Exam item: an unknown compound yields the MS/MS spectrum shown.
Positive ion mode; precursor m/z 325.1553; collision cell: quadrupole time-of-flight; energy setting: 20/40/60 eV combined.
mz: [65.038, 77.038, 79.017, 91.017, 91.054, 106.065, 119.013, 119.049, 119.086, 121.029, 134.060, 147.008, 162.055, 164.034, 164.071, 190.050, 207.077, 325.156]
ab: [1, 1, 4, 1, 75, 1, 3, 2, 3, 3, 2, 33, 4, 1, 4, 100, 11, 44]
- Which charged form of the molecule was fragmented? [M+H]+
- Neutral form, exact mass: 324.1474
- Annotate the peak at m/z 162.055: C9H8NO2+
- What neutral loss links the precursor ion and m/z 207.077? C9H10
- Formula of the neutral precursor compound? C19H20N2O3
- Rings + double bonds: 11
- Propose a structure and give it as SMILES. CC(CNC(=O)c1ccc2c(c1)C(=O)NCCO2)c1ccccc1
